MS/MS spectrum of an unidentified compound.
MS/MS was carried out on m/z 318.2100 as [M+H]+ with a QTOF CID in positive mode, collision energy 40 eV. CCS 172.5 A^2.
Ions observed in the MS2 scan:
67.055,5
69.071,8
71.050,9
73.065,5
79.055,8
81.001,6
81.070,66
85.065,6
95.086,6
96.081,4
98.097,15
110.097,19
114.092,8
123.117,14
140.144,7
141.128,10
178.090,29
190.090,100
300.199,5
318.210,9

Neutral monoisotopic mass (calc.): 317.2025. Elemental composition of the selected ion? C16H32NO3S+. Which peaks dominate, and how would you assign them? 190.090 C8H16NO2S+; 178.090 C7H16NO2S+; 141.128 C9H17O+; 123.117 C9H15+; 110.097 C7H12N+; 98.097 C6H12N+; 81.070 C6H9+; 71.050 C4H7O+. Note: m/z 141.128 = C9H17O+. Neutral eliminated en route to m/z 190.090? C8H16O. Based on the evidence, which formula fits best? C16H31NO3S. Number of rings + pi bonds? 2. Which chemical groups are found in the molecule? secondary amine. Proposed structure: CC(C)C1OCCCC1CNC1CCCCC1S(C)(=O)=O. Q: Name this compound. 2-methanesulfonyl-N-{[2-(propan-2-yl)oxan-3-yl]methyl}cyclohexan-1-amine.
